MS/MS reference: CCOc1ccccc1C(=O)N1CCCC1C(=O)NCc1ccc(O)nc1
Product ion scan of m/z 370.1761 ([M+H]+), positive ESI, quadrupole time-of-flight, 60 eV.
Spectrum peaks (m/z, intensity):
ABUNDANT [30-100%] at m/z 121.0293 / 121.0656.
LESS ABUNDANT [5-30%] at m/z 65.0388 / 77.0389 / 91.0548 / 93.0341 / 93.0699 / 103.0550 / 131.0499 / 149.0604.
LOW ABUNDANCE [0-5%] at m/z 108.0442.
CCS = 184.7
